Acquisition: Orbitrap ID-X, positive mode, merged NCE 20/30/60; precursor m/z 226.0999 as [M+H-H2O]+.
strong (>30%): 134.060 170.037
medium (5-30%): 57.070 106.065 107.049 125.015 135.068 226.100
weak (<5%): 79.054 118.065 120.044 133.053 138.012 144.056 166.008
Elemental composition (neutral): C12H18ClNO2. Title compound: Hoku-81. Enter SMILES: CC(C)(C)NCC(O)c1ccc(O)cc1Cl.
